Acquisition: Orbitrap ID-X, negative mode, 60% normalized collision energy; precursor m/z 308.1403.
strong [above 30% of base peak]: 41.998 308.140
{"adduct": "[M-H]-", "candidate_formulas": "C18H19N3O2 (-0.5 ppm), C8H17F2N9O2 (+0.8 ppm), C13H22F3N3S (-3.5 ppm); 14 CHNOPSFCl formulas within 5 ppm", "formula": "C18H19N3O2", "precursor_ion": "C18H18N3O2-", "fragments": "41.998 CNO-", "rdbe": "11", "groups": "amide; benzene ring; pyridine; piperidine", "name": "N-[3-(1-piperidinylcarbonyl)phenyl]isonicotinamide", "smiles": "O=C(Nc1cccc(C(=O)N2CCCCC2)c1)c1ccncc1"}
